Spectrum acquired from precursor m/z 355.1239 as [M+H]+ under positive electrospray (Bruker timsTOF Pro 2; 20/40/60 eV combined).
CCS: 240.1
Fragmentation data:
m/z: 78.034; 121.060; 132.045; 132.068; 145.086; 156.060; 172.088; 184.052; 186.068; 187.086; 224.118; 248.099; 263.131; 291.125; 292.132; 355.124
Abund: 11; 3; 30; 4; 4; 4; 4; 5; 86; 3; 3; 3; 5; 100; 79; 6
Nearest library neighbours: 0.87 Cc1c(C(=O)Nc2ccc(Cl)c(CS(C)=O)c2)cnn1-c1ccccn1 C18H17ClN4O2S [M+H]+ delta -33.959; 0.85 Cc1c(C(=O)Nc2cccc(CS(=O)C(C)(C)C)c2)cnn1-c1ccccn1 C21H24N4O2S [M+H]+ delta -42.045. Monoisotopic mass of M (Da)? 354.1150. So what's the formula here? C18H18N4O2S. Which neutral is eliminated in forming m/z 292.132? CH3OS. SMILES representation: Cc1c(C(=O)Nc2cccc(CS(C)=O)c2)cnn1-c1ccccn1.
